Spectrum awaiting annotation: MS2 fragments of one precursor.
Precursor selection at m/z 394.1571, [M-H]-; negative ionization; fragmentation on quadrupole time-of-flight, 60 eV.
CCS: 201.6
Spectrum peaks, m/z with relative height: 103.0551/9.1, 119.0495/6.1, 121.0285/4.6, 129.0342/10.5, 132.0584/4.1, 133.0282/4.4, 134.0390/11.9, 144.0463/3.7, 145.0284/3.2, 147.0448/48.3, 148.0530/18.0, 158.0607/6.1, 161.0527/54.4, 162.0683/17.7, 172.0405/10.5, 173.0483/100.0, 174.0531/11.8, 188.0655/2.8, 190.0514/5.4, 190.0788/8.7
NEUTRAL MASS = 395.1645
PRECURSOR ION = C22H21FN3O3-
FRAGMENTS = 158.0607 C10H8NO-; 147.0448 C9H7O2-; 129.0342 C9H5O-; 119.0495 C8H7O-; 103.0551 C8H7-
FORMULA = C22H22FN3O3
RDBE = 13
SMILES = c1(-c2ccc(F)cc2)c[nH]c(CNC(=O)C2CC2c2cc(OC)ccc2OC)n1
